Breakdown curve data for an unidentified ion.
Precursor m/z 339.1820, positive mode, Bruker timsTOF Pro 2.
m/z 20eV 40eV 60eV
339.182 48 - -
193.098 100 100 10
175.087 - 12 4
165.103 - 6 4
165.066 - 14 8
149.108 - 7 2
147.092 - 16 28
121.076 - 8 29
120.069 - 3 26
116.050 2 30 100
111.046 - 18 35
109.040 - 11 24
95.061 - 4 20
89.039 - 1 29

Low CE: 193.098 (C10H13N2O2+) most intense. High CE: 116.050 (C8H6N+) most intense.
Q: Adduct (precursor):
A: [M+H]+
Q: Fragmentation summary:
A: 193.098 C10H13N2O2+, 175.087 C10H11N2O+, 165.066 C8H9N2O2+, 147.092 C9H11N2+, 121.076 C7H9N2+, 120.069 C7H8N2+, 116.050 C8H6N+, 111.046 C6H7O2+
Q: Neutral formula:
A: C19H22N4O2
Q: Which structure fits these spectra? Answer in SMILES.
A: CN(Cc1ccc(C#N)cc1)C(=O)C1CCCOC1c1nccn1C
